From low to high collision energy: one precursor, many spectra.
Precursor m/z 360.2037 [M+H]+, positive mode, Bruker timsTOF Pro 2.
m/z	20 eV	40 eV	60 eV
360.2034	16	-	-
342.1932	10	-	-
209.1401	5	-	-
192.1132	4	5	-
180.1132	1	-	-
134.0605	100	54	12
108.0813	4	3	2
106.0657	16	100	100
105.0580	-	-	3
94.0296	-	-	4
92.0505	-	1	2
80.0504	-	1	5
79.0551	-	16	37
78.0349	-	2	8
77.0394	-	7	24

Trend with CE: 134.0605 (C8H8NO+) dominant early, 106.0657 (C7H8N+) dominant late.
fragments: 134.0605 C8H8NO+, 106.0657 C7H8N+, 79.0551 C6H7+, 77.0394 C6H5+
formula: C18H25N5O3
smiles: Cn1nc(C2CC(O)C(CNC(=O)c3cccn3C3CC3)C2)n(C)c1=O
